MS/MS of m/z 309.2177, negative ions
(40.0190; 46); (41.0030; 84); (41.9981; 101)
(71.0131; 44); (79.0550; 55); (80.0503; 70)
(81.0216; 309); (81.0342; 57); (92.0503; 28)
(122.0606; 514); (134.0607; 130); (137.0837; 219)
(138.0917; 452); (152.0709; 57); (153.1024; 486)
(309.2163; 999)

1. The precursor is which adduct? [M-H]-
2. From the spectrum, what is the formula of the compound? C17H30N2O3
3. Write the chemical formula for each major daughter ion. 153.1024 C8H13N2O-, 138.0917 C8H12NO-, 137.0837 C8H11NO-, 122.0606 C7H8NO-, 81.0216 C4H3NO-
4. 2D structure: CCCCCC(O)CCC(=O)NNC1=CC(=O)CC(C)(C)C1
5. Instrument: Orbitrap ID-X, MSn scans merged into one pseudo-MS2
6. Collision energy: stepped or merged NCE 20/40/45/60
